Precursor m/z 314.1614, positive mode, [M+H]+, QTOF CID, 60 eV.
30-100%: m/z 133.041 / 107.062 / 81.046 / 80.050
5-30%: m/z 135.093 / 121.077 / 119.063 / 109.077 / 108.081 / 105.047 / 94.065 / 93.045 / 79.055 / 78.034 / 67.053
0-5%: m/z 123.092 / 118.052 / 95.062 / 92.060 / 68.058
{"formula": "C16H19N5O2", "smiles": "Cn1c(C#N)ccc1C(=O)NCC1CCCOC1c1ccn[nH]1"}
